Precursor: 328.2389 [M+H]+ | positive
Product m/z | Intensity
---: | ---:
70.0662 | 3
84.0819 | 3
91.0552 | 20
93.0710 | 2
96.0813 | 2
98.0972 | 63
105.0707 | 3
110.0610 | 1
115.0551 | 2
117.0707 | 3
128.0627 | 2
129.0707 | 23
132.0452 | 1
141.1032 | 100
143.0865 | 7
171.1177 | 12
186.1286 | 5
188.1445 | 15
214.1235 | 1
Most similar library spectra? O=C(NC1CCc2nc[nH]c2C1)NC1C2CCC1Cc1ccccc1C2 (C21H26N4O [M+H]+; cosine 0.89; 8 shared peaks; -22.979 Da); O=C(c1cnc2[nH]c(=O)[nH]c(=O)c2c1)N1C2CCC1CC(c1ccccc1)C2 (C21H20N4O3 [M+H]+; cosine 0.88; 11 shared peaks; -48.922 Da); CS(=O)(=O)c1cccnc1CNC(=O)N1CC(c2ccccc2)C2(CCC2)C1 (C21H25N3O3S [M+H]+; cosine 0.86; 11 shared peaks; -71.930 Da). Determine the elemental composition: C20H29N3O. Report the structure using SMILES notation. CN1CCCC(NC(=O)N2C3CCC2CC(c2ccccc2)C3)C1. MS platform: Bruker timsTOF Pro 2. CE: 40 eV. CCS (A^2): 193.5.
